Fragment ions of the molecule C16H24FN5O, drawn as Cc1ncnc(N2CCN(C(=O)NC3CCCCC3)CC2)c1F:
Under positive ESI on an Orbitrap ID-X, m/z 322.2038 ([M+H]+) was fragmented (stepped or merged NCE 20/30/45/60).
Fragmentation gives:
high, > 30 %: 154.077 [C7H9FN3+] 197.120 [C9H14FN4+] 322.204 [C16H25FN5O+]
mid, 5–30 %: 70.065 [C4H8N+] 71.060 [C3H7N2+] 113.071 [C5H9N2O+] 127.066 128.062 [C5H7FN3+]
